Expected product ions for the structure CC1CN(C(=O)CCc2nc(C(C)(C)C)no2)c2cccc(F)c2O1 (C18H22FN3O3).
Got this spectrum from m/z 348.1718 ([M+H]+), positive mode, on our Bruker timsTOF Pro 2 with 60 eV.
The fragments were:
#;m/z;intensité %;attribution
1;180.082;22.3;C10H11FNO+
2;168.083;28.8;C9H11FNO+
3;166.067;43.0;C9H9FNO+
4;154.030;23.8;C7H5FNO2+
5;152.051;25.7;C8H7FNO+
6;138.035;100.0;C7H5FNO+
7;126.036;15.4;C6H5FNO+
8;111.024;14.8;C6H4FO+
Collision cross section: 186.2
